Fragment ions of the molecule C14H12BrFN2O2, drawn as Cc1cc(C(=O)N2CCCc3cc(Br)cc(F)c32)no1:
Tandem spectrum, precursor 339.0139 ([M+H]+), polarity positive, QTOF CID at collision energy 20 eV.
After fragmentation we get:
tall [30-100%]: 110.024 [C5H4NO2+] / 260.096 [C14H13FN2O2+] / 339.014 [C14H13BrFN2O2+]. medium [5-30%]: 177.059 [C10H8FNO+] / 255.977 [C10H8BrFNO+] / 291.013 [C13H12BrN2O+].
